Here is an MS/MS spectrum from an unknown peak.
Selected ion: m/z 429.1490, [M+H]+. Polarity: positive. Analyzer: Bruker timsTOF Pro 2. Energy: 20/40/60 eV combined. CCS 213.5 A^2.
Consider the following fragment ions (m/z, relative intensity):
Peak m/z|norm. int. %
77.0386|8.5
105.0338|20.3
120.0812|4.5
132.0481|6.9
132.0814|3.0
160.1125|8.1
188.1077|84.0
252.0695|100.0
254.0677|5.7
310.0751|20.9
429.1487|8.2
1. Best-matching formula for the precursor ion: C22H25N2O5S+
2. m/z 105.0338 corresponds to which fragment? C7H5O+
3. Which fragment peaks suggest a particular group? 105.0338 = benzoyl, 77.0386 = phenyl
4. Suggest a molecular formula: C22H24N2O5S
5. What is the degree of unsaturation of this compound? 12
6. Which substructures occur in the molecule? ester; amide; sulfonamide; benzene ring; piperidine
7. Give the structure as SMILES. O=C(OCC(=O)N1CCc2ccccc21)c1ccc(S(=O)(=O)N2CCCCC2)cc1
